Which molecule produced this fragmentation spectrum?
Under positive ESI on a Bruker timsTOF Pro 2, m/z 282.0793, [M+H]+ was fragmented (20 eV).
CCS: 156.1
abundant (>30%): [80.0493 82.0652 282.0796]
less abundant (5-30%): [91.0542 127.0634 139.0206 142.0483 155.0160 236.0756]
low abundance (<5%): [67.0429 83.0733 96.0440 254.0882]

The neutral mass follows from [M+H]+ as 282.0793 - 1.0073 = 281.0720 Da.
formula_candidates=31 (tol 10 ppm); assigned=C13H15NO4S; error=-0.6 ppm; rdbe=7
Product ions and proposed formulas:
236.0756 C12H14NO2S+, loss of formic acid (or H2O + CO) (CH2O2)
155.0160 C7H7O2S+, loss of C6H9NO2
139.0206 C7H7OS+, loss of C6H9NO3
127.0634 C6H9NO2+, loss of C7H7O2S
91.0542 C7H7+, loss of C6H9NO4S
82.0652 C5H8N+, loss of C8H8O4S
80.0493 C5H6N+, loss of C8H10O4S
Fragmentation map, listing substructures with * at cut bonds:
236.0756 *C(CCC#C)NS(=O)(=O)c1ccc(C)cc1
155.0160 *S(=O)(=O)c1ccc(C)cc1
127.0634 *NC(CCC#C)C(=O)O
91.0542 *c1ccc(C)cc1
Compound: C#CCCC(NS(=O)(=O)c1ccc(C)cc1)C(=O)O; Formula: C13H15NO4S
